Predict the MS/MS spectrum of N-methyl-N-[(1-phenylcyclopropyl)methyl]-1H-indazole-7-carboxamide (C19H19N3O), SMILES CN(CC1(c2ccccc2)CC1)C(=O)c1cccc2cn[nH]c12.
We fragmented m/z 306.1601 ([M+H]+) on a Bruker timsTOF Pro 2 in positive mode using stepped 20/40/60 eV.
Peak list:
Abundant: m/z 145.0407 [C8H5N2O+]; 176.0828 [C9H10N3O+]
Less abundant: m/z 90.0342 [C6H4N+]; 91.0547 [C7H7+]; 103.0549 [C8H7+]; 117.0457 [C7H5N2+]; 131.0863 [C10H11+]
Low abundance: m/z 115.0549 [C9H7+]; 116.0626 [C9H8+]; 129.0707 [C10H9+]; 158.0721 [C9H8N3+]; 306.1610 [C19H20N3O+]
